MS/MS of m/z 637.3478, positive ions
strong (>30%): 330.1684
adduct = [2M+Na]+
formula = C17H25NO4
fragments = 330.1684 C17H25NNaO4+
instrument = Bruker timsTOF Pro 2
collision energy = stepped 20/40/60 eV
ccs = 249.4
